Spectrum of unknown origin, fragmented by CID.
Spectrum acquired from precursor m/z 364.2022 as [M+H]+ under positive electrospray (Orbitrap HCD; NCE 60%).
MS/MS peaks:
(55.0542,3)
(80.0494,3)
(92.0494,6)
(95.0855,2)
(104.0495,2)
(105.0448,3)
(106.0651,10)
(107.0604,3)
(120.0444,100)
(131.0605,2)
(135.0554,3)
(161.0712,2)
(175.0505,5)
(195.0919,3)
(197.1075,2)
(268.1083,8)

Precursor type [M+H]+; M(neutral) = 364.2022 - 1.0073 = 363.1949 Da.
Q: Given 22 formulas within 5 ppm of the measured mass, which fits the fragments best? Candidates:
C13H27FN7O2P +0.4 ppm, 98%
C22H25N3O2 +0.7 ppm, 100%
C12H23F2N9O2 +1.8 ppm, 94%
C19H26FN3O3 -2.5 ppm, 93%
Tied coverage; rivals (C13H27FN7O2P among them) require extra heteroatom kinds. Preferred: C22H25N3O2, +0.7 ppm, RDBE 12.
Product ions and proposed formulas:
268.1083 C15H14N3O2+, loss of C7H12
175.0505 C9H7N2O2+, loss of C13H19N
120.0444 C7H6NO+, loss of C15H20N2O
106.0651 C7H8N+, loss of C15H18N2O2
92.0494 C6H6N+, loss of C16H20N2O2
80.0494 C5H6N+, loss of C17H20N2O2
So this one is 4-(CYCLOHEXYLMETHYL)-1-PHENYL-3-(PYRIDIN-3-YL)PIPERAZINE-2,5-DIONE, C22H25N3O2, with SMILES O=C1C(c2cccnc2)N(CC2CCCCC2)C(=O)CN1c1ccccc1.
